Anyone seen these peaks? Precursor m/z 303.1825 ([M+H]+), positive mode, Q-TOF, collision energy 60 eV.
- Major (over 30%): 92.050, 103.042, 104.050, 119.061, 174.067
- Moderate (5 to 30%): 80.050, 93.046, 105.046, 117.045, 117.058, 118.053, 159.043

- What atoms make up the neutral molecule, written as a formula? C16H22N4O2
- Canonical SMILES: C1C(COC)CCCN1C(=O)c1cnn(C)c1-n1cccc1
- Chemical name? 3-(methoxymethyl)-1-[1-methyl-5-(1H-pyrrol-1-yl)-1H-pyrazole-4-carbonyl]piperidine
